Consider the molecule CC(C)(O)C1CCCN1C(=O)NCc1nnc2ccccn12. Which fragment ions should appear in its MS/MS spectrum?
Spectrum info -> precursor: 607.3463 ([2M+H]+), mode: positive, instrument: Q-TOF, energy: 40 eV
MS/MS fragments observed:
strong (>30%): 130.123 175.062 304.177
medium (5-30%): 112.113 286.166
weak (<5%): 149.084
Ion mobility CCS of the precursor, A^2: 230.7
